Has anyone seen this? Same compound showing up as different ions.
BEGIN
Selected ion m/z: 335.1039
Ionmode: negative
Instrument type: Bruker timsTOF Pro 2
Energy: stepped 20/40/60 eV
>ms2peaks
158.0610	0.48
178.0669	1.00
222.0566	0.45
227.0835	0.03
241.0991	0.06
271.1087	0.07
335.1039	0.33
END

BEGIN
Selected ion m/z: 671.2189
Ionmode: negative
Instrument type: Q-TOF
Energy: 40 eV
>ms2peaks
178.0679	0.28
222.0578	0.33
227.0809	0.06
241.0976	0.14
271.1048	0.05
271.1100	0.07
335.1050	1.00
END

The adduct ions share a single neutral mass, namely 336.1112 from 335.1039 as [M-H]-; 336.1131 from 671.2189 as [2M-H]-.
{"formula": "C16H17FN2O5", "fragments": "from the [2M-H]- precursor, 335.1050 C16H16FN2O5-; 241.0976 C14H13N2O2-; 178.0679 C10H9FNO-", "smiles": "C1CCC(=O)N1c1ccc(F)c(C(=O)N2CCOCC2C(=O)O)c1"}
